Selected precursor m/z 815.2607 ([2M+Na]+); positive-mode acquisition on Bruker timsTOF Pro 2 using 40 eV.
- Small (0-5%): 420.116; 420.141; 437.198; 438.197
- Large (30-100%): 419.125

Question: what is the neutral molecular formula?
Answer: C21H21ClN4O2
Question: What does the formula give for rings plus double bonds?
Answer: 13
